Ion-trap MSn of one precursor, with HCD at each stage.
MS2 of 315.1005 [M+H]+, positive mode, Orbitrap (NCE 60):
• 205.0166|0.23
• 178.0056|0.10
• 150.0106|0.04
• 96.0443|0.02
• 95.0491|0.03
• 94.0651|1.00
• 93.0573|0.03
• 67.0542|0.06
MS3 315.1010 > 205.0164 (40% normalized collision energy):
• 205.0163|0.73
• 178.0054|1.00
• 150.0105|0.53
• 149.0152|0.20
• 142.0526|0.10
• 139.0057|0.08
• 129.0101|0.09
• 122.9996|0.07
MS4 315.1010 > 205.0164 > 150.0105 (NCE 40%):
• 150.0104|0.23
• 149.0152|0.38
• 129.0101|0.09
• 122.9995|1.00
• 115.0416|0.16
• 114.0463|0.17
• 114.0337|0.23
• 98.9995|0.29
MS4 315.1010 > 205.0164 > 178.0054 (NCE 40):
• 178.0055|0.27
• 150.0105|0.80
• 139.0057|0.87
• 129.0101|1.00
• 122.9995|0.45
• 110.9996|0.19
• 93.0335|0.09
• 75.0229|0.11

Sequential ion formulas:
C16H16ClN4O+ -(C6H10N2)-> C10H6ClN2O+ -(C2HNO)-> C8H5ClN+
C16H16ClN4O+ -(C6H10N2)-> C10H6ClN2O+ -(CHN)-> C9H5ClNO+
formula	C16H15ClN4O
smiles	CC(NC(=O)c1cn[nH]c1-c1cccc(Cl)c1)c1ccc[nH]1
